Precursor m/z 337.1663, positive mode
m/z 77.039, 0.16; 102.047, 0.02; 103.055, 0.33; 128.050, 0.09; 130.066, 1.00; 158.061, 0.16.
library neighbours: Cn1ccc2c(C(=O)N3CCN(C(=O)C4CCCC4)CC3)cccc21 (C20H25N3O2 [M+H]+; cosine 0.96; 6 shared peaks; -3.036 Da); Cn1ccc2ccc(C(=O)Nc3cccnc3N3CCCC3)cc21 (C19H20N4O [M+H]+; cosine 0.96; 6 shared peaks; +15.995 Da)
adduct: [M+H]+
neutral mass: 336.1586
candidate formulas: C12H25F4N2O2P (+0.1 ppm), C19H20N4O2 (+1.2 ppm), C15H25FO7 (+1.8 ppm), C17H25N2O3P (-3.7 ppm); 45 CHNOPSFCl formulas within 10 ppm
formula: C19H20N4O2
smiles: Cn1ccc2c(C(=O)N3CCCC3c3noc(C4CC4)n3)cccc21
instrument: Bruker timsTOF Pro 2
collision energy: 60 eV
ccs: 180.3
